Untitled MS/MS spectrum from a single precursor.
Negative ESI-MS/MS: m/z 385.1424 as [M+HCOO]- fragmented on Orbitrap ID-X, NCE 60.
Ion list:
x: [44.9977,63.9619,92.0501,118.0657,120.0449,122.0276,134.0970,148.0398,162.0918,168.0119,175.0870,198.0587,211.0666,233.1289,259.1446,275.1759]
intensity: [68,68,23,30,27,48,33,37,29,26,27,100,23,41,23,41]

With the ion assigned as [M+HCOO]-, the free molecule has mass 385.1424 - 44.9982 = 340.1442.
Tolerance 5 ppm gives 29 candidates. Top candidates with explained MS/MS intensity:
C17H25FN2S2 -0.4 ppm, 96%
C12H20N8O2S +3.5 ppm, 94%
C16H24N2O4S -4.4 ppm, 100%
Since C16H24N2O4S explains more fragment intensity than any rival, it was chosen (-4.4 ppm, RDBE 6).
Taking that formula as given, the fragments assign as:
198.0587 C9H12NO2S-, loss of C8H13NO4
162.0918 C10H12NO-, loss of C7H13NO5S
134.0970 C9H12N-, loss of C8H13NO6S
122.0276 C3H8NO2S-, loss of C14H17NO4
120.0449 C7H6NO-, loss of C10H19NO5S
118.0657 C8H8N-, loss of C9H17NO6S
63.9619 O2S-, loss of C17H25N2O4
Substructures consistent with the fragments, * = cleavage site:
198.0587 *c1ccc(S(=O)(=O)NC(C)C)cc1
122.0276 *S(=O)(=O)NC(C)C
Result: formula C16H24N2O4S, SMILES CC(C)NS(=O)(=O)c1ccc(C(=O)N2CCC(C)C(O)C2)cc1
